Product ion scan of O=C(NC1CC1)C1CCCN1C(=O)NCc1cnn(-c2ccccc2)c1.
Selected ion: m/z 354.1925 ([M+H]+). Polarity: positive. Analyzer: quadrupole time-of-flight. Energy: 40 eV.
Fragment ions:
High (> 30 %): 157.0768 | Mid (5–30 %): 70.0657,128.0502,130.0660 | Low (≤ 5 %): 117.0578,155.1188,156.0687,181.0981
